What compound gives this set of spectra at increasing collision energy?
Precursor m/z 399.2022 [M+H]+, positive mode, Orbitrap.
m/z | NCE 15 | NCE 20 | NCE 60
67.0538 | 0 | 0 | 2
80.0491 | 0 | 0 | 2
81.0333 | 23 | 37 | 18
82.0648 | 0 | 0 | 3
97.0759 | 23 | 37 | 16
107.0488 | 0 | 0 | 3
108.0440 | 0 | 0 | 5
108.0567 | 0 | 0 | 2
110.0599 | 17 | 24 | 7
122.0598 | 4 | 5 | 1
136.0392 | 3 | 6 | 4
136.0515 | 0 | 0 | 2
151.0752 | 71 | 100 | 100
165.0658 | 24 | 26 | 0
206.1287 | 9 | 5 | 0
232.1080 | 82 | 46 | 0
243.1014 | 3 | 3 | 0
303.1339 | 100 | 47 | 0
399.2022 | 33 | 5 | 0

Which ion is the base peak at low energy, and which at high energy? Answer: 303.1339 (C16H19N2O4+) and 151.0752 (C9H11O2+), respectively.
Predicted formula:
C21H26N4O4
Identify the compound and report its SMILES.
c1cc(OC)c(OC)cc1CNC(=O)NCC(c1ccco1)n1nc(C)cc1C
